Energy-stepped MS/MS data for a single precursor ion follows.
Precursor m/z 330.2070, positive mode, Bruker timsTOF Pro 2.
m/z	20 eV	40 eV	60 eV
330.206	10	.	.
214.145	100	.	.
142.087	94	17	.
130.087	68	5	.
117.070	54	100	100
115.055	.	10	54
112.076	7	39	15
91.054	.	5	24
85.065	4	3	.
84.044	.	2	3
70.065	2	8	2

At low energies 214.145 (C11H20NO3+) dominates the spectrum; 117.070 (C9H9+) does so at high energies.
ADDUCT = [M+H]+
FORMULA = C20H27NO3
SMILES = C1(N(C(=O)CCOC2CCOCC2)C2CC2)CCc2ccccc21
